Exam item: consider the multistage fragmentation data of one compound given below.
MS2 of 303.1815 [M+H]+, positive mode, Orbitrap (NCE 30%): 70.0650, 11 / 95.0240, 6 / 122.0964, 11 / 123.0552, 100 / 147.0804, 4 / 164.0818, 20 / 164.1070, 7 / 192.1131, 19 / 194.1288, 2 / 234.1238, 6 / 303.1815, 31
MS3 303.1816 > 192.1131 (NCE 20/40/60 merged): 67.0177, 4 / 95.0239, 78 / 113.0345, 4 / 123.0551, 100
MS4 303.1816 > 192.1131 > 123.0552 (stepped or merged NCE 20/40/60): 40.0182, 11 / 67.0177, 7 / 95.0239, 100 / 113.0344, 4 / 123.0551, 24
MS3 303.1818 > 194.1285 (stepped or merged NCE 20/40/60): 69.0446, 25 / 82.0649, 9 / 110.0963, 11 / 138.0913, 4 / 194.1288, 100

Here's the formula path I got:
C16H23N4O2+ -(C6H9NO)-> C10H14N3O+ -(C4H7N)-> C6H7N2O+
C16H23N4O2+ -(C6H7NO)-> C10H16N3O+
Give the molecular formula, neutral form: C16H22N4O2. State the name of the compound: 5-ETHYL-4-[1-(1-ETHYL-1H-PYRAZOLE-5-CARBONYL)PYRROLIDIN-2-YL]-3-METHYL-1,2-OXAZOLE. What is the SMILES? CCc1onc(C)c1C1CCCN1C(=O)c1ccnn1CC.
